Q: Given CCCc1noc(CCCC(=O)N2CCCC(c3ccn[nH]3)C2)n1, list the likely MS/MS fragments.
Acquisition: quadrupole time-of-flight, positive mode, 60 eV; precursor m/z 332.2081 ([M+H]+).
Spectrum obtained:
68.049 11 C4H6N+
69.008 17 C2HN2O+
70.065 56 C4H8N+
81.045 100 C4H5N2+
83.061 55 C4H7N2+
85.076 63 C4H9N2+
107.061 16 C6H7N2+
111.056 21 C5H7N2O+
123.092 71 C7H11N2+
135.092 45 C8H11N2+
150.104 23 C8H12N3+
152.119 63 C8H14N3+
CCS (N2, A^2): 174.2
